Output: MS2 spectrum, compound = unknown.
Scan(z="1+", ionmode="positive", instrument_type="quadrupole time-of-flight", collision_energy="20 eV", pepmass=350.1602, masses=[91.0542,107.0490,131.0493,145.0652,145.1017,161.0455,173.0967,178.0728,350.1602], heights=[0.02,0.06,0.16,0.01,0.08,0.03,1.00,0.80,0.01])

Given [M+H]+, one obtains M = 350.1602 - 1.0073 = 349.1529 Da.
54 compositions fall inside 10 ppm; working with C19H19N5O2 (-2.7 ppm; RDBE 13).
Product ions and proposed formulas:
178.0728 C7H8N5O+, loss of C12H12O
173.0967 C12H13O+, loss of C7H7N5O
161.0455 C7H5N4O+, loss of C12H15NO
145.1017 C11H13+, loss of C8H7N5O2
131.0493 C9H7O+, loss of C10H13N5O
107.0490 C7H7O+, loss of C12H13N5O
Best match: Cc1ccnc2nc(C(=O)NC3CC4(CCC4)Oc4ccccc43)nn12 [C19H19N5O2]
